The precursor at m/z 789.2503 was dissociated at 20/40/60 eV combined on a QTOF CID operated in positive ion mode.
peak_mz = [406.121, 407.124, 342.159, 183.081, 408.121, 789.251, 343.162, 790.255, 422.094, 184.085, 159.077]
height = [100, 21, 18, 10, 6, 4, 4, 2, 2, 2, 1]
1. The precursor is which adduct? [2M+Na]+
2. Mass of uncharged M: 383.1304
3. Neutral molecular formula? C20H21N3O3S
4. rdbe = 12
5. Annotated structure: c1cccc(CS(=O)(=O)c2nnc3n2CCCCC3)c1Oc1ccccc1
6. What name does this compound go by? 3-[(2-phenoxyphenyl)methanesulfonyl]-5H,6H,7H,8H,9H-[1,2,4]triazolo[4,3-a]azepine
